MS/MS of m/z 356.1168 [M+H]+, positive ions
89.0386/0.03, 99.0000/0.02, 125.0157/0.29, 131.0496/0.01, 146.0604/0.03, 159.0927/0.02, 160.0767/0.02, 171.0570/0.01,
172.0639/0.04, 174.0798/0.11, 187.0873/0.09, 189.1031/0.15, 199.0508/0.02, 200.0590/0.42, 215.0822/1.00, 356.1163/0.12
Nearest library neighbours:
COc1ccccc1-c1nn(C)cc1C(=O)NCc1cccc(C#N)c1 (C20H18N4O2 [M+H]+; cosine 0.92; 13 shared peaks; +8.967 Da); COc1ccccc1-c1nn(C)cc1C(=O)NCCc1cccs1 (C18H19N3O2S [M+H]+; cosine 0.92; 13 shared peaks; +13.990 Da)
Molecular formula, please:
C19H18ClN3O2
Substructures:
amide; methoxy; benzene ring; pyrazole; aryl chloride
Resolved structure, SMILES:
COc1ccccc1-c1nn(C)cc1C(=O)NCc1ccc(Cl)cc1
Which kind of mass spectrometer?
Bruker timsTOF Pro 2
Energy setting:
20/40/60 eV combined
Collision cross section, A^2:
189.6
